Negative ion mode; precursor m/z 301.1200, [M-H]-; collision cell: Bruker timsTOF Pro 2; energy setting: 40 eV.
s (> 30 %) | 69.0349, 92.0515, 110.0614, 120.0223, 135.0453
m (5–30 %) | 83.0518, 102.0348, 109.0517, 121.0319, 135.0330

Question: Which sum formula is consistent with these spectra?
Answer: C16H18N2O4
Question: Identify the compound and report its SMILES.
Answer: COC(=O)c1ccc(CNC(=O)Cc2c(C)noc2C)cc1
